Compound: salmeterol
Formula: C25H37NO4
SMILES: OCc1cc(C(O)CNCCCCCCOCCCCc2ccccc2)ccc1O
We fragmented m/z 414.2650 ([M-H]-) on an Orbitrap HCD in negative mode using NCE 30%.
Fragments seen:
163.063 40 C9H9NO2-
366.242 58 C24H32NO2-
378.243 84 C25H32NO2-
394.237 498
396.253 999 C25H34NO3-
414.263 77 C25H36NO4-
